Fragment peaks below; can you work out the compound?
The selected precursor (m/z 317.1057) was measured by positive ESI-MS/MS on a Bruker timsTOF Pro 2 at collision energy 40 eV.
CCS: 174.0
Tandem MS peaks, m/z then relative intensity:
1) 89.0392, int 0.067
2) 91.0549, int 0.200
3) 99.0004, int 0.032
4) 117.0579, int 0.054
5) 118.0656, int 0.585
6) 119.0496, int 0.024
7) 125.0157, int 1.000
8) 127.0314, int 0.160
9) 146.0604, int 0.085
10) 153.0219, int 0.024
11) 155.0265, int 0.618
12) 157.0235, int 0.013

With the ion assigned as [M+H]+, the free molecule has mass 317.1057 - 1.0073 = 316.0984.
Tolerance 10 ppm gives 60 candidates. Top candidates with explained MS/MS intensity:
C17H17ClN2O2 +1.8 ppm, 100%
C12H18Cl2N6 +4.5 ppm, 100%
C11H12N10S +5.4 ppm, 100%
The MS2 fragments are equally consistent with C17H17ClN2O2 and with C12H18Cl2N6; C17H17ClN2O2 is the formula (+1.8 ppm, RDBE 10).
Breaking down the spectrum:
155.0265 C8H8ClO+, loss of C9H10N2O
146.0604 C9H8NO+, loss of C8H10ClNO
127.0314 C7H8Cl+, loss of C10H10N2O2
125.0157 C7H6Cl+, loss of C10H12N2O2; chlorobenzyl
118.0656 C8H8N+, loss of C9H10ClNO2
91.0549 C7H7+, loss of C10H11ClN2O2; benzyl/tropylium
89.0392 C7H5+, loss of C10H13ClN2O2
Here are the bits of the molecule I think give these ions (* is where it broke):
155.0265 *Cc1cccc(Cl)c1OC
146.0604 *C(=O)C1CCc2cccnc21
127.0314 *Cc1cccc(Cl)c1*
125.0157 *Cc1cccc(Cl)c1*
Structure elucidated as C1CC(C(=O)NCc2cccc(Cl)c2OC)c2ncccc21; its formula is C17H17ClN2O2.
